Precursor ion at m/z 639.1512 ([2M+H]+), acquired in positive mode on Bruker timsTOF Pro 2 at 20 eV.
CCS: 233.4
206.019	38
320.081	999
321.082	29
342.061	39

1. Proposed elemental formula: C15H14ClN3O3
